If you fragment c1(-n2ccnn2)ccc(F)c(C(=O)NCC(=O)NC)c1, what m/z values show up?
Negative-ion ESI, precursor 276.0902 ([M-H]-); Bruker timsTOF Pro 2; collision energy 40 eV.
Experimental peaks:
strong (>30%): 113.036 [C4H5N2O2-] 114.034 162.047 [C8H5FN3-]
medium (5-30%): 87.024 142.039 [C8H4N3-]
